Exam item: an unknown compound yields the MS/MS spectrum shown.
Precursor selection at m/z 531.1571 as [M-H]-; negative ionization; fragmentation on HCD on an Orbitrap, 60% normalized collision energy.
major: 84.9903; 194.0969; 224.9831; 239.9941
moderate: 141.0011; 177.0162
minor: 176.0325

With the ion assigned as [M-H]-, the free molecule has mass 531.1571 + 1.0073 = 532.1644.
Formula: C27H27F3N2O4S, 0.0 ppm, RDBE 14 (one of 278 candidates at 5 ppm).
How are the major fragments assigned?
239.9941 C10H4F2NO2S-, loss of C17H22FNO2
194.0969 C14H12N-, loss of C13H14F3NO4S
141.0011 C6H5O2S-, loss of C21H21F3N2O2
84.9903 CF3O-, loss of C26H26N2O3S
Which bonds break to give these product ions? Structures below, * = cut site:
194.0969 *N1c2ccccc2CCc2ccccc21
141.0011 *c1ccc(S(*)(=O)=O)cc1
84.9903 *OC(F)(F)F
Confirmed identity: SMAP-2, C27H27F3N2O4S, c1cc(S(=O)(=O)NC2CCCC(N3c4ccccc4CCc4ccccc43)C2O)ccc1OC(F)(F)F
